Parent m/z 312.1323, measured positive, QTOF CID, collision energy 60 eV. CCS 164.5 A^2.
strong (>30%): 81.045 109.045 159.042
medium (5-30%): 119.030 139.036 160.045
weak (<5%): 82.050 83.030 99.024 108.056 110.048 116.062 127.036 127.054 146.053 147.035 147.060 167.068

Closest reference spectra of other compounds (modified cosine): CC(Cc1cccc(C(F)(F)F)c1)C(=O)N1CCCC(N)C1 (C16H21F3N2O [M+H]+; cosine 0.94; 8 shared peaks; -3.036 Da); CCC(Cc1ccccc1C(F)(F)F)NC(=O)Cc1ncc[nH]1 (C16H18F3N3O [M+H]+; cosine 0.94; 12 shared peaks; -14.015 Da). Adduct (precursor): [M+H]+. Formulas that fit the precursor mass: C15H16F3N3O (+1.5 ppm), C13H13N9O (+2.3 ppm), C18H15F2N3 (+5.2 ppm), C11H23FN3O2PS (+5.7 ppm), C12H20F3N3OS (-9.3 ppm); 36 CHNOPSFCl formulas within 10 ppm. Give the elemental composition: C15H16F3N3O. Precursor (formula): C15H17F3N3O+. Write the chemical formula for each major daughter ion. 159.042 C8H6F3+; 119.030 C8H4F+; 109.045 C7H6F+. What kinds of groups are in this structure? amide, benzene ring, imidazole, trifluoromethyl. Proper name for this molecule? 2-(1H-imidazol-2-yl)-N-{1-[4-(trifluoromethyl)phenyl]propan-2-yl}acetamide. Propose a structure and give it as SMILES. CC(Cc1ccc(C(F)(F)F)cc1)NC(=O)Cc1ncc[nH]1.
